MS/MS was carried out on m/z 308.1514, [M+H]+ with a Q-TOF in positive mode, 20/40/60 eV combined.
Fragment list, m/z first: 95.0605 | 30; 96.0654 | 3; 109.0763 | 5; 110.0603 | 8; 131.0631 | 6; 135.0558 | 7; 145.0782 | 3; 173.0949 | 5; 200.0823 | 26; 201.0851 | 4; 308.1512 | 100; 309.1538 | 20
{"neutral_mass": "307.1433", "precursor_ion": "C17H18N5O+", "fragments": "200.0823 C11H10N3O+, 135.0558 C7H7N2O+, 109.0763 C6H9N2+, 95.0605 C5H7N2+", "formula": "C17H17N5O", "rdbe": "12", "smiles": "Cc1ccc(NC(=O)c2ccc(-n3nc(C)cc3C)nc2)cn1"}
